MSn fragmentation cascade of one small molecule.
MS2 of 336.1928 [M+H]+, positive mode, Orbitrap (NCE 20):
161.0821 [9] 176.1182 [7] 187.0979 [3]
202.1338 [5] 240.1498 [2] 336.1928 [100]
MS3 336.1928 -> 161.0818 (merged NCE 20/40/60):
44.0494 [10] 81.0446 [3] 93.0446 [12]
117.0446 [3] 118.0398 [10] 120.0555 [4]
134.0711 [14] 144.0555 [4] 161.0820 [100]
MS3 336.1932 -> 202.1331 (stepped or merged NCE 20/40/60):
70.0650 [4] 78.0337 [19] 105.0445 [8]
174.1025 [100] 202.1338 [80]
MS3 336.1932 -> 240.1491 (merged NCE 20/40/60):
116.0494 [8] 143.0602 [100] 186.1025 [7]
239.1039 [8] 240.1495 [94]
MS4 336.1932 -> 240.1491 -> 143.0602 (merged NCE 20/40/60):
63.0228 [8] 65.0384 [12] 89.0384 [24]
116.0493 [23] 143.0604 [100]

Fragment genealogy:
C18H22N7+ -(C10H13N3)-> C8H9N4+
C18H22N7+ -(C6H6N4)-> C12H16N3+
1. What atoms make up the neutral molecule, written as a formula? C18H21N7
2. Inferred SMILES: c1nc(C2CCC2)cc(N2CCN(c3ncnc4cc[nH]c34)CC2)n1
